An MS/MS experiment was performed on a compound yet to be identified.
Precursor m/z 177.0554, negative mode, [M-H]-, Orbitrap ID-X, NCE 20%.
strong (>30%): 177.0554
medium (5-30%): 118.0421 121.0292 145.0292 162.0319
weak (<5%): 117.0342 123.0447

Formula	C10H10O3
Class	Cinnamic acids and derivatives / Hydroxycinnamic acids and derivatives
Smiles	COC(=O)C=Cc1ccc(O)cc1
Name	Methyl 4-hydroxycinnamate
Reported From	Plumeria obtusa, Phellodendron chinense, Phellodendron amurense, Hornstedtia reticulata and others
